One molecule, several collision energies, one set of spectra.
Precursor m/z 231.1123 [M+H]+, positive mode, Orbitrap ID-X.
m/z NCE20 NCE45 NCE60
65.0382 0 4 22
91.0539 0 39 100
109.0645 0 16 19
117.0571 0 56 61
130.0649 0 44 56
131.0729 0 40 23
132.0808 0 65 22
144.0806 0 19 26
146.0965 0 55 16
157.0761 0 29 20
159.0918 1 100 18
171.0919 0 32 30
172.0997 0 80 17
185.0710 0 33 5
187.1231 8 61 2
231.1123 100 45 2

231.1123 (C13H15N2O2+) rules the low-energy spectrum, and 91.0539 (C7H7+) rules the high-energy one.
Give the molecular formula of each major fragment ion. 187.1231 C12H15N2+; 185.0710 C11H9N2O+; 172.0997 C11H12N2+; 171.0919 C11H11N2+; 159.0918 C10H11N2+; 157.0761 C10H9N2+; 91.0539 C7H7+. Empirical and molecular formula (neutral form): C13H14N2O2. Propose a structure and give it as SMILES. CCc1c(C(=O)O)cnn1-c1ccc(C)cc1. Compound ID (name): 5-ethyl-1-(4-methylphenyl)-1H-pyrazole-4-carboxylic acid.
